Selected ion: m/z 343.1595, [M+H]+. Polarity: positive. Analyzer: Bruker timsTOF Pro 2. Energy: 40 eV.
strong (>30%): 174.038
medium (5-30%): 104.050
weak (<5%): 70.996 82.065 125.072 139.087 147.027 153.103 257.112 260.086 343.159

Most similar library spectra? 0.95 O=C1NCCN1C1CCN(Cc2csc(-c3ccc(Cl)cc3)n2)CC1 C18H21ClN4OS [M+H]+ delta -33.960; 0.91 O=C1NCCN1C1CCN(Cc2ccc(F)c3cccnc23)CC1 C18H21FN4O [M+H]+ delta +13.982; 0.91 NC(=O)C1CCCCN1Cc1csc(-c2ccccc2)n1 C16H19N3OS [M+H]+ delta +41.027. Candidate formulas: C13H25F2N2O4P (+0.7 ppm), C18H22N4OS (+2.3 ppm), C10H26N6O3S2 (+4.2 ppm), C20H23ClN2O (+6.8 ppm); 54 CHNOPSFCl formulas within 10 ppm. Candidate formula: C18H22N4OS. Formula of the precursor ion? C18H23N4OS+. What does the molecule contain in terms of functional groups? tertiary amine, urea, benzene ring, piperidine, thiazole. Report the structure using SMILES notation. O=C1NCCN1C1CCN(Cc2csc(-c3ccccc3)n2)CC1.
